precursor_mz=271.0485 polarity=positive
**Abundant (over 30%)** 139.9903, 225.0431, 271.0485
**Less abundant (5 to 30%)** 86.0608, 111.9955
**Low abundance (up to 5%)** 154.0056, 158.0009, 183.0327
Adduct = [M+H]+
Formula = C11H11ClN2O4
Groups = carboxylic acid; amide; pyridine; morpholine; aryl chloride
Smiles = O=C(O)C1CN(C(=O)c2ccc(Cl)cn2)CCO1
Instrument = Bruker timsTOF Pro 2
Collision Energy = 20 eV
Ccs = 153.7
